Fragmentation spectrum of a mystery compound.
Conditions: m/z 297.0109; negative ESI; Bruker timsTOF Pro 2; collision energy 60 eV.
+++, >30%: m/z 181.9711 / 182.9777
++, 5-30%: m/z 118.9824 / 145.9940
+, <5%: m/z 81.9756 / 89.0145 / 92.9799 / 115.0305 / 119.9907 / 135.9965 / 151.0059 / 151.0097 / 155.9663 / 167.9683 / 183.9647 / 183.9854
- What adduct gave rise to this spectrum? [M-H]-
- Assigned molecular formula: C12H11ClN2O3S
- Identify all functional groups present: amide, benzene ring, thiazole, aryl chloride
- Tentative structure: c1(NC(=O)C2COCCO2)nc2cc(Cl)ccc2s1
